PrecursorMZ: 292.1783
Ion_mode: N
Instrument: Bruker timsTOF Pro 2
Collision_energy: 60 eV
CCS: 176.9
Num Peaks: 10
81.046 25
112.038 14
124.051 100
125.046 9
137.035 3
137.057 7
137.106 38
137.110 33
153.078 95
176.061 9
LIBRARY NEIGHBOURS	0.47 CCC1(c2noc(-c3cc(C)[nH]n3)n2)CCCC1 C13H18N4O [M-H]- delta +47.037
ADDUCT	[M-H]-
NEUTRAL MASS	293.1852
CANDIDATE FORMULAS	C14H23N5O2 (+1.4 ppm), C14H31NOS2 (+3.0 ppm), C12H28N3O3P (-4.3 ppm), C9H24ClN9 (+4.3 ppm), C13H27NO6 (+5.9 ppm); 8 CHNOPSFCl formulas within 10 ppm
FORMULA	C14H23N5O2
FRAGMENTS	153.078 C6H9N4O-; 137.110 C8H13N2-; 124.051 C5H6N3O-
NAME	3-[(4-cyclopropyl-5-oxo-4,5-dihydro-1H-1,2,4-triazol-3-yl)methyl]-1-[(1r,4r)-4-methylcyclohexyl]urea
SMILES	CC1CCC(NC(=O)NCc2n[nH]c(=O)n2C2CC2)CC1
